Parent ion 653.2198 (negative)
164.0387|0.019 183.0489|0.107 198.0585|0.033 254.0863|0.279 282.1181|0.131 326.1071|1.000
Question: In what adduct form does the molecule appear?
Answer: [2M-H]-
Question: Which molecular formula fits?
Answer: C15H21NO5S
Question: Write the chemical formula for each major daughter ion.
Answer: 326.1071 C15H20NO5S-; 282.1181 C14H20NO3S-; 254.0863 C12H16NO3S-; 198.0585 C9H12NO2S-; 183.0489 C9H11O2S-
Question: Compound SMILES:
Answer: OC(=O)c1ccc(C(C)C)c(S(=O)(=O)N2CCC(O)C2C)c1
Question: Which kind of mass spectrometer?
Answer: Bruker timsTOF Pro 2
Question: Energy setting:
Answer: stepped 20/40/60 eV
Question: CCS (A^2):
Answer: 251.7
